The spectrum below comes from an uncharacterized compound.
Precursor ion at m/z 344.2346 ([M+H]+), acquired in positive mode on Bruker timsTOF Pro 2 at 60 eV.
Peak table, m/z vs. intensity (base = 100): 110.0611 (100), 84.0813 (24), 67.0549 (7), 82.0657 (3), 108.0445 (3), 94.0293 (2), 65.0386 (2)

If [M+H]+ is correct, the neutral compound is 344.2346 - 1.0073 = 343.2273 Da.
Taking C20H29N3O2 from the 20 candidates at 10 ppm (+3.9 ppm error, RDBE 8).
Formulas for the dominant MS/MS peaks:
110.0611 C6H8NO+, loss of C14H22N2O
84.0813 C5H10N+, loss of C15H20N2O2; tetrahydropyridinium (piperidine type)
67.0549 C5H7+, loss of C15H23N3O2
Fragments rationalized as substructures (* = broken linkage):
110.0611 *Oc1ccncc1C
84.0813 *C1CCN(*)CC1
Taken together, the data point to 4-[(3-methylpyridin-4-yl)oxy]-N-{spiro[2.5]octan-1-yl}piperidine-1-carboxamide (C20H29N3O2; C1CC(Oc2ccncc2C)CCN1C(=O)NC1CC12CCCCC2).
